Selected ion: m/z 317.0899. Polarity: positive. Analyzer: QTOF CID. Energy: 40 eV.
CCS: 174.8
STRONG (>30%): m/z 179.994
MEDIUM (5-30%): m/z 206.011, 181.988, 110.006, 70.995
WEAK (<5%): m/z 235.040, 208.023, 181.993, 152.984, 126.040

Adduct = [M+H]+
Formula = C15H16N4S2
Smiles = Cc1cnn(C2CN(Cc3csc(-c4cccs4)n3)C2)c1
